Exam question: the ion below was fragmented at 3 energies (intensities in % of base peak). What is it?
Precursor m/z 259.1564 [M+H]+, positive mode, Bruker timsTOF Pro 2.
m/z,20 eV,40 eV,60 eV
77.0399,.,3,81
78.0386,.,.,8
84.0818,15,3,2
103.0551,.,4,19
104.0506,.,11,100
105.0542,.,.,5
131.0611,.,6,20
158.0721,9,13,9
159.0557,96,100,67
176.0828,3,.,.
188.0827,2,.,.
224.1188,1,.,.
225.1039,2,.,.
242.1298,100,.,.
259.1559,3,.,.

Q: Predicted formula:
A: C14H18N4O
Q: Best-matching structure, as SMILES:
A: Cc1ccc2[nH]nc(C(=O)NC(CN)C3CC3)c2c1
